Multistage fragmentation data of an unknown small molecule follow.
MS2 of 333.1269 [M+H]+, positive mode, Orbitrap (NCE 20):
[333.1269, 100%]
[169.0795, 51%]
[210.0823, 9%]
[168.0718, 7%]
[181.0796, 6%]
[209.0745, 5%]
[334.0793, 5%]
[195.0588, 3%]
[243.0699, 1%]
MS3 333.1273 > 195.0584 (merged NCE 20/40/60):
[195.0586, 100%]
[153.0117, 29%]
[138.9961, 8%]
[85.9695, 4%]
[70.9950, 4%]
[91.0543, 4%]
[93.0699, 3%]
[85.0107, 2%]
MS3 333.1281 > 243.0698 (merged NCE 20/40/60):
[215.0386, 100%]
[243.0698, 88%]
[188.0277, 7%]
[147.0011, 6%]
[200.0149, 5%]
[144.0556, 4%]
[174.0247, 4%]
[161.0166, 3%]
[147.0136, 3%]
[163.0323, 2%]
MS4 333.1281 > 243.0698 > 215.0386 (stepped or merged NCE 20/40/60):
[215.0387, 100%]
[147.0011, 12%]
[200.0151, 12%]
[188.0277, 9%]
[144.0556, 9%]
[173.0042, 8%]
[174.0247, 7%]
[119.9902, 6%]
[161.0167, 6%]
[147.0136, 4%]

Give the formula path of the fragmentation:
C17H21N2O3S+ -(C8H10O2)-> C9H11N2OS+
{"formula": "C17H20N2O3S", "name": "2-(4-methoxyphenoxy)-N-(6-methyl-4,5,6,7-tetrahydro-1,3-benzothiazol-2-yl)acetamide", "smiles": "COc1ccc(OCC(=O)Nc2nc3c(s2)CC(C)CC3)cc1"}
